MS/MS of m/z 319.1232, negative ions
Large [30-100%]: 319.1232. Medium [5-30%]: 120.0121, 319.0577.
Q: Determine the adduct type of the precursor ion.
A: [M-H]-
Q: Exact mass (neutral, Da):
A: 320.1307
Q: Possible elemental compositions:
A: C15H20N4O2S (-0.7 ppm), C13H14F2N8 (-1.5 ppm), C10H23F3N4S2 (-3.6 ppm); 23 CHNOPSFCl formulas within 5 ppm
Q: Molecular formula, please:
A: C15H20N4O2S
Q: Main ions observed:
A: 120.0121 C3H6NO2S-
Q: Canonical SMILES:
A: Cc1ccc(C#N)c(N2CCCC(NS(=O)(=O)C3CC3)C2)n1
Q: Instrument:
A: Orbitrap ID-X
Q: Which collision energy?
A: NCE 20%
